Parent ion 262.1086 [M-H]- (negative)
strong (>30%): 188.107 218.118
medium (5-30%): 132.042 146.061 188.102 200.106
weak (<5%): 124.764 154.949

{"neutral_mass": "263.1158", "formula": "C14H17NO4", "fragments": "218.118 C13H16NO2-; 200.106 C13H14NO-; 188.107 C12H14NO-; 146.061 C9H8NO-", "smiles": "O=C(CC1CCCO1)NC(C(=O)O)c1ccccc1", "name": "2-[2-(oxolan-2-yl)acetamido]-2-phenylacetic acid", "instrument": "Bruker timsTOF Pro 2", "collision_energy": "20 eV", "ccs": "246.3"}
